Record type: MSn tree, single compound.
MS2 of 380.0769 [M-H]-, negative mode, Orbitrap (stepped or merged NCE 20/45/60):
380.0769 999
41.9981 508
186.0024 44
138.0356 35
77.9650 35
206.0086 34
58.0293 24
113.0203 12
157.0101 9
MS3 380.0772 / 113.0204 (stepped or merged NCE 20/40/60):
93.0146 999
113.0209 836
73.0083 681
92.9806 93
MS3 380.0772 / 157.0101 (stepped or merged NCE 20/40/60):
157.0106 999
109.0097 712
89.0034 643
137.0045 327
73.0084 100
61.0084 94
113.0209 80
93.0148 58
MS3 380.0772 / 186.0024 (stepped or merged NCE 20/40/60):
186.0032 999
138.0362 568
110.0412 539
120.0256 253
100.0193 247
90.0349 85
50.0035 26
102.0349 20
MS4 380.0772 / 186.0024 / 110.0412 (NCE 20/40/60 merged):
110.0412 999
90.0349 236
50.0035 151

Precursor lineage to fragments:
C18H16F2NO4S-, minus C12H13NO4S gives C6H3F2-
C18H16F2NO4S-, minus C8H12F2O3 gives C10H4NOS-
{"formula": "C18H17F2NO4S", "smiles": "N(C(=O)CC1OCCc2ccccc21)S(=O)(=O)Cc1cccc(F)c1F"}
